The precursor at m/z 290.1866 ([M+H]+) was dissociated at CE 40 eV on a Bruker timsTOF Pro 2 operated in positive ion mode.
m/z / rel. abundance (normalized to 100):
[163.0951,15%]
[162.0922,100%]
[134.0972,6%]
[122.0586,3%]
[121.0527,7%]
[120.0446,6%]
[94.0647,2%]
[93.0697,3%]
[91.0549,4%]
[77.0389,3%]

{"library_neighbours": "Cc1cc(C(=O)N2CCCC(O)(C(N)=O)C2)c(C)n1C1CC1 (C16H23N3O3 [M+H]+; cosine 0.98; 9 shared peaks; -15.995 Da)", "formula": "C16H23N3O2", "name": "2-[1-(1-cyclopropyl-2,5-dimethyl-1H-pyrrole-3-carbonyl)pyrrolidin-3-yl]acetamide", "smiles": "Cc1cc(C(=O)N2CCC(CC(N)=O)C2)c(C)n1C1CC1"}
